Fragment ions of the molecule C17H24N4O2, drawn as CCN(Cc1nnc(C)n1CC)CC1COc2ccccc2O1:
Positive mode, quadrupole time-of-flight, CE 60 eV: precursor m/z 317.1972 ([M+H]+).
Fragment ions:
mz,intensity,formula
72.081,100,C4H10N+
77.039,7,C6H5+
81.034,15,C5H5O+
91.055,35,C7H7+
98.097,26,C6H12N+
103.055,4,C8H7+
107.049,5,C7H7O+
109.029,25,C6H5O2+
112.088,3,C5H10N3+
119.049,9,C8H7O+
121.029,47,C7H5O2+
134.036,5,
149.060,10,C9H9O2+
CCS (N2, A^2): 172.3
